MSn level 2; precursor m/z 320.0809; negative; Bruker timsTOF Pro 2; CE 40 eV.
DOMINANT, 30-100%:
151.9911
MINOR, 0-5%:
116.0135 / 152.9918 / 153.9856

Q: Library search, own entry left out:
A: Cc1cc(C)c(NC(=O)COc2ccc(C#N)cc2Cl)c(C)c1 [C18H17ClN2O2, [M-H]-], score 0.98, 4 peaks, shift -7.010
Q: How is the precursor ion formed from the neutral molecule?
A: [M-H]-
Q: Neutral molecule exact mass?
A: 321.0880
Q: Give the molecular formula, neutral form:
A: C15H16ClN3O3
Q: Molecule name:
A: 2-(2-chloro-4-cyanophenoxy)-N-(2-oxoazepan-3-yl)acetamide
Q: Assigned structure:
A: N#Cc1ccc(OCC(=O)NC2CCCCNC2=O)c(Cl)c1
